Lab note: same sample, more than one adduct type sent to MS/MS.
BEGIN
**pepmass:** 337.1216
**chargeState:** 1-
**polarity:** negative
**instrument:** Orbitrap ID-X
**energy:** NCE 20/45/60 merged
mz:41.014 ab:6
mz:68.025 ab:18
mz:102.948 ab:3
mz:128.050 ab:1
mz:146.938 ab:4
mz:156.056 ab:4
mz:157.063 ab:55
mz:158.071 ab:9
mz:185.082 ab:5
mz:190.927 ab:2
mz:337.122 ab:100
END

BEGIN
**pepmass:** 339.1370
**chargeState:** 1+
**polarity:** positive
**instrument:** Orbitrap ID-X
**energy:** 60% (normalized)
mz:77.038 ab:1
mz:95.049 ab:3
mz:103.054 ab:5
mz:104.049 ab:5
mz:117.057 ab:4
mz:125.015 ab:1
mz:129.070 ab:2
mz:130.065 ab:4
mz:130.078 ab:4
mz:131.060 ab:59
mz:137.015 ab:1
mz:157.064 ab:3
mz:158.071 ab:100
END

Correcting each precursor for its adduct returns 338.1289 from 337.1216 as [M-H]-; 338.1297 from 339.1370 as [M+H]+.
formula: C19H19ClN4
fragments: from the [M-H]- precursor, 185.082 C10H9N4-, 158.071 C9H8N3-, 157.063 C9H7N3-, 156.056 C9H6N3-, 68.025 C2H2N3-
smiles: C1CC1(CNC(c1ccccc1)c1ncn[nH]1)c1cccc(Cl)c1
